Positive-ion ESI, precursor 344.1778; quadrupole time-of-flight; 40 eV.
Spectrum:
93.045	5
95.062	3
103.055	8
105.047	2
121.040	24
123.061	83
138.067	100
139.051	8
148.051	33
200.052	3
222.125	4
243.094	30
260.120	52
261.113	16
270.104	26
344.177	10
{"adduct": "[M+H]+", "fragments": "270.104 C15H13FN3O+; 260.120 C14H15FN3O+; 243.094 C14H12FN2O+; 123.061 C8H8F+; 93.045 C5H5N2+", "formula": "C19H22FN3O2", "rdbe": "10", "smiles": "CC(NC(=O)c1ccc(NC(=O)C(C)(C)C)nc1)c1ccc(F)cc1"}
